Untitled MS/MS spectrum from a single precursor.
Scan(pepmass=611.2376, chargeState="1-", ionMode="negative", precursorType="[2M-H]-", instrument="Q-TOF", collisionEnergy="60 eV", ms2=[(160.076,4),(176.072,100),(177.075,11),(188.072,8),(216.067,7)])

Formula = C15H18N2O5
Smiles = CN(CC(=O)O)C(=O)COc1ccc(N2CCCC2=O)cc1
